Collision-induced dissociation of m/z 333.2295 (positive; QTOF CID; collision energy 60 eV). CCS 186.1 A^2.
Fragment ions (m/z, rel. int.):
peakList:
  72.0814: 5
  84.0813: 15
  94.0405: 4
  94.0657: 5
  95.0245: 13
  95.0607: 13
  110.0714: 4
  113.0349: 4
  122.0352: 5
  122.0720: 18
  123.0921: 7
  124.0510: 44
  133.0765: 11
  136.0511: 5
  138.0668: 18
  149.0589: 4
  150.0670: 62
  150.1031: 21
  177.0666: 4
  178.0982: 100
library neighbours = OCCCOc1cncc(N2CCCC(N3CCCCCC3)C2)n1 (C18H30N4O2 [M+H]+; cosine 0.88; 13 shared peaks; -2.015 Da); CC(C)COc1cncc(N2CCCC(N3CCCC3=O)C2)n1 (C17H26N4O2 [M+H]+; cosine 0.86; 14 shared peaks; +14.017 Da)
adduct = [M+H]+
formula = C18H28N4O2
fragments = 178.0982 C9H12N3O+; 150.1031 C8H12N3+; 150.0670 C7H8N3O+; 138.0668 C6H8N3O+; 124.0510 C5H6N3O+; 122.0720 C6H8N3+; 95.0607 C5H7N2+; 84.0813 C5H10N+
name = 2-(2-methylpropoxy)-6-[3-(pyrrolidine-1-carbonyl)piperidin-1-yl]pyrazine
smiles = CC(C)COc1cncc(N2CCCC(C(=O)N3CCCC3)C2)n1
